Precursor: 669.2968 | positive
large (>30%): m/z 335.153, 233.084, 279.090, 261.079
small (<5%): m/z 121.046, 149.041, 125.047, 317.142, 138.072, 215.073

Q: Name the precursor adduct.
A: [2M+H]+
Q: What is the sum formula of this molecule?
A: C16H19FN4O3
Q: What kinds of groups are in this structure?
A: carboxylic acid; amide; benzene ring; aryl fluoride
Q: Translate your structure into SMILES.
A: CC(C)(C)n1cnc(C(=O)NCC(C(=O)O)c2ccc(F)cc2)n1
Q: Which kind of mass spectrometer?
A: Bruker timsTOF Pro 2
Q: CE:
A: 20/40/60 eV combined
Q: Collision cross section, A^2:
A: 253.1
